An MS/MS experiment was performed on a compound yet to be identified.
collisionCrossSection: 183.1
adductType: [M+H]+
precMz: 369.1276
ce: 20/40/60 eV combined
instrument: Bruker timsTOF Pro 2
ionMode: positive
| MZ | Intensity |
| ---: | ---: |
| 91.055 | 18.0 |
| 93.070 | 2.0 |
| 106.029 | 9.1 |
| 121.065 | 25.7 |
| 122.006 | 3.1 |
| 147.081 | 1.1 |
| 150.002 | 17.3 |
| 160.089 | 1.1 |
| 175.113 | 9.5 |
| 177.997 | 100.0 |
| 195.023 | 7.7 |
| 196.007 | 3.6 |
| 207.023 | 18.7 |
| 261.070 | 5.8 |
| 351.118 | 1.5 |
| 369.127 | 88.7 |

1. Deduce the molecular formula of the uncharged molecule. C20H20N2O3S
2. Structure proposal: COc1ccccc1CC1CCCN1C(=O)c1csc(-c2ccoc2)n1
